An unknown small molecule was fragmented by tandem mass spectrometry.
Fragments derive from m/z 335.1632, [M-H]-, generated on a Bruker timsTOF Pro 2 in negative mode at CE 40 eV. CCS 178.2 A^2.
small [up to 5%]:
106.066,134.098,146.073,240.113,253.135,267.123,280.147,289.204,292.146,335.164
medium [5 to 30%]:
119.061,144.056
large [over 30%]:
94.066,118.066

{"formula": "C18H20N6O", "smiles": "n1nn[nH]c1Cc1ccc(NC(=O)c2cc(C)n(C3CC3)c2C)cc1"}
